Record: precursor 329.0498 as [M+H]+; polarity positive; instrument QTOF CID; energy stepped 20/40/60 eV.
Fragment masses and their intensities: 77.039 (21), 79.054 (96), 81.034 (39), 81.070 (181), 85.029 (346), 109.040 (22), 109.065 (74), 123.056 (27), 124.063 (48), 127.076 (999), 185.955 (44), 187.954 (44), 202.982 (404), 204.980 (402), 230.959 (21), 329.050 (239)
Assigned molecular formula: C13H17BrN2O3. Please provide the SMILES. COc1cc(NC(=O)CCC2CCCO2)ncc1Br.
